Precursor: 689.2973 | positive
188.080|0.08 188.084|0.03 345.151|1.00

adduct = [2M+H]+
formula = C18H18F2N4O
instrument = Bruker timsTOF Pro 2
collision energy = 20 eV
ccs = 237.8
